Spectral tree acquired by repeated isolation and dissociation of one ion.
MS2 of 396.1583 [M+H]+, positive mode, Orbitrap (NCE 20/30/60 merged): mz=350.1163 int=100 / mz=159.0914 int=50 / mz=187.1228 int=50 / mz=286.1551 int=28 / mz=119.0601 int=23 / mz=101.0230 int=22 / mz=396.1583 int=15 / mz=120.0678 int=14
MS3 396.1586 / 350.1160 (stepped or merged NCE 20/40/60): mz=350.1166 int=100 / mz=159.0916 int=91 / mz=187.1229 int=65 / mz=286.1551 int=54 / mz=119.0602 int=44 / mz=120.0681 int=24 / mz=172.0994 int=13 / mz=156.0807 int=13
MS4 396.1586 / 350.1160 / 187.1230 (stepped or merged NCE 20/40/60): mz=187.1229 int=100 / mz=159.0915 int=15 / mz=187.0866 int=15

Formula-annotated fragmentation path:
C18H26N3O5S+, minus C2H6O gives C16H20N3O4S+, minus C4H5NO4S gives C12H15N2+
1. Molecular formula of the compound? C18H25N3O5S
2. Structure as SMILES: O=C(CCC(=O)OCC)N1CCC(N2c3ccccc3N(C)S2(=O)=O)CC1
